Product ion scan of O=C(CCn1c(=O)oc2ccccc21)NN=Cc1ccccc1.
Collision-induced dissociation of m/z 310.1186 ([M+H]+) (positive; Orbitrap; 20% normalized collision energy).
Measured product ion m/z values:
low abundance, <5% | 55.0178 [C3H3O+]
less abundant, 5-30% | 175.0866 [C10H11N2O+], 310.1187 [C17H16N3O3+]
abundant, >30% | 148.0392 [C8H6NO2+], 190.0498 [C10H8NO3+]
